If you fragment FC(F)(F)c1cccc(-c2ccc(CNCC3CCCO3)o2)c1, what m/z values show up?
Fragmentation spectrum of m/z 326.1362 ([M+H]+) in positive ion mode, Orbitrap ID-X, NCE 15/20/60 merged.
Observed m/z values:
big peaks, over 30%: 225.052
mid-size peaks, 5 to 30%: 128.062 177.051
small peaks, up to 5%: 173.021
